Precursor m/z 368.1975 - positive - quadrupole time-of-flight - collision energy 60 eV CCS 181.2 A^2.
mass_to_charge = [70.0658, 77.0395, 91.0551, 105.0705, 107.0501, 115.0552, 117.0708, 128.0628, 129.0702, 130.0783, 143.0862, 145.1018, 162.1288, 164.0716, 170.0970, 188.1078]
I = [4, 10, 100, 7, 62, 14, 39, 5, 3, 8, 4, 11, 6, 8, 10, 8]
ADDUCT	[M+H]+
FORMULA	C21H25N3O3
DIAGNOSTIC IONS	91.0551 = benzyl/tropylium; 77.0395 = phenyl
SMILES	NC(=O)COc1cccc(CNC(=O)N2CCCC2Cc2ccccc2)c1
